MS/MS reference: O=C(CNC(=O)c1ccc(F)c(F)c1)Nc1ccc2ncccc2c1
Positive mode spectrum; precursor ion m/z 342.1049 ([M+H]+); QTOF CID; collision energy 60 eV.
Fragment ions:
145.0764 100 C9H9N2+
171.0560 60
157.0766 52 C10H9N2+
129.0577 37 C9H7N+
117.0577 37
128.0499 34 C9H6N+
141.0152 31 C7H3F2O+
113.0200 22 C6H3F2+
146.0605 21
130.0649 19 C9H8N+
144.0688 14
116.0493 6
CCS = 185.8
